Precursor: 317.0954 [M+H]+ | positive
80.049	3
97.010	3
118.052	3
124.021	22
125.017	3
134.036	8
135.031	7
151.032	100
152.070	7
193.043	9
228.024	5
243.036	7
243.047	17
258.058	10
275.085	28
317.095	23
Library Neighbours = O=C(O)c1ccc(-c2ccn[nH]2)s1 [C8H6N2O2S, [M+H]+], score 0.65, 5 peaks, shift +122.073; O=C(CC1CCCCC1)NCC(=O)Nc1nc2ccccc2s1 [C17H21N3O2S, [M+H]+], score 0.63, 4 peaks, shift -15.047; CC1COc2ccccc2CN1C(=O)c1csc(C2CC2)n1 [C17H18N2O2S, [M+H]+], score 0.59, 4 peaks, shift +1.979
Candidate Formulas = C16H16N2O3S (-0.1 ppm), C15H18ClFO4 (+1.1 ppm), C10H19Cl2FN4O2 (+3.8 ppm); 33 CHNOPSFCl formulas within 5 ppm
Formula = C16H16N2O3S
Fragments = 275.085 C14H15N2O2S+, 151.032 C7H7N2S+, 124.021 C6H6NS+
Neutral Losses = C2H2O (ketene) to 275.085
Smiles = COc1ccc(C2CC(c3ccsc3)=NN2C(C)=O)cc1O
Instrument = Orbitrap ID-X
Collision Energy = stepped or merged NCE 20/30/60
